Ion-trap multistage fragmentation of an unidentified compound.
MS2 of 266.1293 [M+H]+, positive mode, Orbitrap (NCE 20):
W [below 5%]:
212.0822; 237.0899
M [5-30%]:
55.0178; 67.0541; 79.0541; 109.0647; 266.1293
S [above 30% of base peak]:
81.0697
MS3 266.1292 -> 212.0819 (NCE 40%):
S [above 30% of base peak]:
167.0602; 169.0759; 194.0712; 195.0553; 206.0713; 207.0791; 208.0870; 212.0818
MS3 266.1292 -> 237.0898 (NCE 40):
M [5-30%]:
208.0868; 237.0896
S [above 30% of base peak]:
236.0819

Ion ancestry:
C16H16N3O+ -(C4H6)-> C12H10N3O+
C16H16N3O+ -(C2H5)-> C14H11N3O+
formula: C16H15N3O
smiles: c1cc(-c2noc(C3CC3C3CC3)n2)c2cc[nH]c2c1
